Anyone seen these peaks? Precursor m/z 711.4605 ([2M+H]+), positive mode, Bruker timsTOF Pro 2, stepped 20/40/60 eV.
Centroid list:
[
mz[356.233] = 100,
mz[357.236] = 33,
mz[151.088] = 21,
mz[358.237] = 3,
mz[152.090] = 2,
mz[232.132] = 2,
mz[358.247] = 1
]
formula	C21H29N3O2
fragments	356.233 C21H30N3O2+; 151.088 C8H11N2O+
smiles	CCn1nc(C)c(C(=O)N2CCC(CO)(Cc3ccccc3)CC2)c1C
name	[4-benzyl-1-(1-ethyl-3,5-dimethyl-1H-pyrazole-4-carbonyl)piperidin-4-yl]methanol
